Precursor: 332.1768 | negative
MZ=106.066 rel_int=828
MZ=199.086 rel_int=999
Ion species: [M-H]-. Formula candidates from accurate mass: C21H23N3O (-0.1 ppm), C13H24F5N3O (+0.4 ppm), C13H25ClFN7 (-1.0 ppm); 12 CHNOPSFCl formulas within 5 ppm. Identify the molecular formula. C21H23N3O. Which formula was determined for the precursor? C21H22N3O-. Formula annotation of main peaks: 106.066 C7H8N-. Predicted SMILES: Cc1ccccc1NC(=O)NCC#CCN1CCc2ccccc2C1. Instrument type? Orbitrap ID-X. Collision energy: NCE 20.
